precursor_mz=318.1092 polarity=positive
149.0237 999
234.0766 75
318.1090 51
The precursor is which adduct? [M+H]+
How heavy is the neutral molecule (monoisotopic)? 317.1012
Assigned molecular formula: C15H15N3O5
Which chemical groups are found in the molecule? amide, benzene ring, morpholine
Enter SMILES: Cc1nnc(C2COCCN2C(=O)c2cccc3c2OCO3)o1
Instrument: Bruker timsTOF Pro 2
Which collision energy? 20 eV
CCS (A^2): 241.8
